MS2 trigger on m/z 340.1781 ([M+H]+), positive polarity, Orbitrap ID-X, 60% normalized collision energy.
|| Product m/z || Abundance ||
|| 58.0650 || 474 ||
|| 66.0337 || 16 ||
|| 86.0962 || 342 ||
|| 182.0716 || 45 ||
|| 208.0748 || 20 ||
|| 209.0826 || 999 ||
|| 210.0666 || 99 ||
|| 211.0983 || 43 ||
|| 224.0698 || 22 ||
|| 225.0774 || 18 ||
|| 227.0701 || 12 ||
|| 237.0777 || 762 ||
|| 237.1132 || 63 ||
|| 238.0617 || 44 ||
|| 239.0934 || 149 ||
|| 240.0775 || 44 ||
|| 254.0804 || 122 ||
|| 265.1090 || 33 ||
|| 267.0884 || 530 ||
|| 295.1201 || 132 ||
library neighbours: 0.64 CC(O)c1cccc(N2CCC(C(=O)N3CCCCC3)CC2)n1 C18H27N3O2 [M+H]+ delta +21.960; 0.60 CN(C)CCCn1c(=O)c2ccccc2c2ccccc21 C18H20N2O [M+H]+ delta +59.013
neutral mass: 339.1695
formula: C18H21N5O2
diagnostic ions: 58.0650 = dimethyliminium
rdbe: 11
class: Pyrazolo1,5-apyrimidines
smiles: CN(C)CCCNc1ccn2ncc(-c3ccc4c(c3)OCO4)c2n1
name: RET-IN-3
